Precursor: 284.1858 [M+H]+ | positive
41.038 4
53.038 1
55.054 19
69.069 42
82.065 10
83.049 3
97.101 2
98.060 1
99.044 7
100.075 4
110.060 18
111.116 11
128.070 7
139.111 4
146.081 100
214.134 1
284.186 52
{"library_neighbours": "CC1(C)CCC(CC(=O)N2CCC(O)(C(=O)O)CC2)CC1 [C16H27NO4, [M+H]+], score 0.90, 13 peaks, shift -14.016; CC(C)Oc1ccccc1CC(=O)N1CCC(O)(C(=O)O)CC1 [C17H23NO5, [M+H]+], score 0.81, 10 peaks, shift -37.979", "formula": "C15H25NO4", "precursor_ion": "C15H26NO4+", "fragments": "146.081 C6H12NO3+, 69.069 C5H9+, 55.054 C4H7+", "smiles": "O=C(CC1CCCCCC1)N1CCC(O)(C(=O)O)CC1", "instrument": "Orbitrap ID-X", "collision_energy": "merged NCE 20/30/60"}
